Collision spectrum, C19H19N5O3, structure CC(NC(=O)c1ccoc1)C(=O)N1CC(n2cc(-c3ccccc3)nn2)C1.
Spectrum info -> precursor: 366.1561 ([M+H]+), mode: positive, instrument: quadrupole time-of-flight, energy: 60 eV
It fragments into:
strong (>30%): 146.0720 [C8H8N3+] 95.0134 [C5H3O2+]
medium (5-30%): 91.0548
weak (<5%): 118.0636 117.0590 103.0535
